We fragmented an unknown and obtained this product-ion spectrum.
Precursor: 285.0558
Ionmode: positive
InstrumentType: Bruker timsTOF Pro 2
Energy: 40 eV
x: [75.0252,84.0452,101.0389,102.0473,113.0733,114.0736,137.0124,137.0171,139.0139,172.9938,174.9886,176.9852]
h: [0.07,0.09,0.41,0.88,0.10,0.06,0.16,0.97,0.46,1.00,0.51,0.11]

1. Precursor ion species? [M+H]+
2. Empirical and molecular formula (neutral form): C13H14Cl2N2O
3. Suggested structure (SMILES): Cc1cc(CNC(C)c2ccc(Cl)cc2Cl)no1
